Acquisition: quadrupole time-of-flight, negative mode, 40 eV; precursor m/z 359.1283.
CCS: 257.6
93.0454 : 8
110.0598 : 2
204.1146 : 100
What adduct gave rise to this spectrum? [M+Cl]-
Neutral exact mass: 324.1586
Formula: C18H20N4O2
Annotated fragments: 204.1146 C11H14N3O-; 93.0454 C5H5N2-
Structure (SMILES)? O=C(Nc1cccnc1)C1CCCN(C(=O)Nc2ccccc2)C1
